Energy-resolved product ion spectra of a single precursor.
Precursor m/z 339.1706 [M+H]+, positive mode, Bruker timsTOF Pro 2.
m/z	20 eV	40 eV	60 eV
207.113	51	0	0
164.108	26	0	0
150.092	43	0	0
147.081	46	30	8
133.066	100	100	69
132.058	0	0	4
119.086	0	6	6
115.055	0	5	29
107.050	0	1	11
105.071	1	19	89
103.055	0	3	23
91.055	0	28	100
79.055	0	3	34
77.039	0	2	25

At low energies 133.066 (C9H9O+) dominates the spectrum; 91.055 (C7H7+) does so at high energies.
{"formula": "C20H22N2O3", "smiles": "CC(NC(=O)NC1c2ccccc2CC1O)C1COc2ccccc21", "name": "1-[1-(2,3-dihydro-1-benzofuran-3-yl)ethyl]-3-[(1R,2S)-2-hydroxy-2,3-dihydro-1H-inden-1-yl]urea"}
